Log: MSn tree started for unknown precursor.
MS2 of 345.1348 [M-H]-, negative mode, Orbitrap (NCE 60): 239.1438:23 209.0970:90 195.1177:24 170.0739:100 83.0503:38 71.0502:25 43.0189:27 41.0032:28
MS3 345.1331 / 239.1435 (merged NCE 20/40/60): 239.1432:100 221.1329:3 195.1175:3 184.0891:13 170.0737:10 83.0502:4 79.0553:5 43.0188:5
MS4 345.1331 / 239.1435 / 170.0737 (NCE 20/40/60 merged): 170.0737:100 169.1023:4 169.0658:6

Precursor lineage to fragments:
C19H21O6-, minus C2H2O5 gives C17H19O-, minus C5H9 gives C12H10O-
Formula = C19H22O6
Smiles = C=C1CC23CC1C(O)CC2C12C=CC(O)C(C)(C(=O)O1)C2C3C(=O)O
Name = Gibberellin A30
